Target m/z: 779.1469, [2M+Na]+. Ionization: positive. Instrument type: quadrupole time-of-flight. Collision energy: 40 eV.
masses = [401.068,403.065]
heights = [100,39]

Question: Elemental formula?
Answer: C18H16ClFN2O4
Question: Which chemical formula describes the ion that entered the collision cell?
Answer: C36H32Cl2F2N4NaO8+
